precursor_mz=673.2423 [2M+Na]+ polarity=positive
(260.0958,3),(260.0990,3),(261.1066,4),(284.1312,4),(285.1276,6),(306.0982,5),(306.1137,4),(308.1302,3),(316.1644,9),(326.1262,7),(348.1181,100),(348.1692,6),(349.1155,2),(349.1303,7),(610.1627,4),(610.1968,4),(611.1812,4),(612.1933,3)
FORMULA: C14H19N3O6
RDBE: 7
INSTRUMENT: Bruker timsTOF Pro 2
COLLISION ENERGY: 20/40/60 eV combined
CCS: 227.4
